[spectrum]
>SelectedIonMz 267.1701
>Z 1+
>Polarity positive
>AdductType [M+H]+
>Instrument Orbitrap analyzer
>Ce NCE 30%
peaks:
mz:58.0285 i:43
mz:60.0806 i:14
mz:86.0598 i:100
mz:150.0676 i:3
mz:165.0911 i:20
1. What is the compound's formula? C14H22N2O3
2. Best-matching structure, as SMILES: CCN(C)C(=O)NCCc1ccc(OC)c(OC)c1
